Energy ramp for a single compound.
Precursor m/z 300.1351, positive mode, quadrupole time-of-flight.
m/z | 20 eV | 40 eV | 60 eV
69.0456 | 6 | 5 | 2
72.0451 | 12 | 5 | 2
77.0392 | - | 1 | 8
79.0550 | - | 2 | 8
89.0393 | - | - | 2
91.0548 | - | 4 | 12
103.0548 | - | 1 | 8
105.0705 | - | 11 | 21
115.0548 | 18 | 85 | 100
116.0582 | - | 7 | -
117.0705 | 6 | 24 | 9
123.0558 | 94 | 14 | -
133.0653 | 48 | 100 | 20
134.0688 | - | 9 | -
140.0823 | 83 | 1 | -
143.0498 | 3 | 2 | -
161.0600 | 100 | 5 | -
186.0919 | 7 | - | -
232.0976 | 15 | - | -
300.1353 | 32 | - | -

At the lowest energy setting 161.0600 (C10H9O2+) is the base peak; at the highest, 115.0548 (C9H7+) is.
Q: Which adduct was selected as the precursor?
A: [M+H]+
Q: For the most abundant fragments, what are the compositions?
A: 232.0976 C13H14NO3+, 161.0600 C10H9O2+, 140.0823 C6H10N3O+, 133.0653 C9H9O+, 123.0558 C6H7N2O+, 117.0705 C9H9+, 115.0548 C9H7+, 105.0705 C8H9+
Q: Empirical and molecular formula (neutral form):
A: C16H17N3O3
Q: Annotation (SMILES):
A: O=C(CCn1cccn1)NC1CC(C(=O)O)c2ccccc21
